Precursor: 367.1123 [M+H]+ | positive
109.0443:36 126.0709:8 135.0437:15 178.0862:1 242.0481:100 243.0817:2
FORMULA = C17H19FN2O4S
FRAGMENTS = 242.0481 C10H12NO4S+; 135.0437 C8H7O2+; 126.0709 C7H9FN+; 109.0443 C7H6F+
SMILES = COc1cccc(C(=O)NCCS(=O)(=O)NCc2ccc(F)cc2)c1
INSTRUMENT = Orbitrap ID-X
COLLISION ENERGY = NCE 20%
